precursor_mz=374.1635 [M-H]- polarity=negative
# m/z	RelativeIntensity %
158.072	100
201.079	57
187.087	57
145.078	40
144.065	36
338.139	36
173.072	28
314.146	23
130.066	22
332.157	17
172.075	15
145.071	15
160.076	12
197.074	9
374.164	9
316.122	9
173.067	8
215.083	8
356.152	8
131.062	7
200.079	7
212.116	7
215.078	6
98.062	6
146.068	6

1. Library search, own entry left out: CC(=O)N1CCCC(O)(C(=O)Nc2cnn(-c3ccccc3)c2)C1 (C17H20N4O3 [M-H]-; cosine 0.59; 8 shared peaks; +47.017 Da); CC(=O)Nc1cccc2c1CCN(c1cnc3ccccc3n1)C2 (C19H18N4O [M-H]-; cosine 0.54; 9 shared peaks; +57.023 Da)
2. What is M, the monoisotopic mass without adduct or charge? 375.1695
3. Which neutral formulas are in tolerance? C20H26ClN3O2 (-1.5 ppm), C12H28Cl2FN7O (-2.3 ppm), C21H21N5O2 (+3.3 ppm), C19H31Cl2NO2 (-6.4 ppm); 71 CHNOPSFCl formulas within 10 ppm
4. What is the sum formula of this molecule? C21H21N5O2
5. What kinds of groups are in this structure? amide; benzene ring; pyridine; pyrazole
6. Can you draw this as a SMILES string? CC(=O)Nc1cccc2c1CCN(C(=O)c1cncc(-c3cnn(C)c3)c1)C2
7. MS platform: Bruker timsTOF Pro 2
8. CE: 40 eV
9. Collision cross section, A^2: 201.8
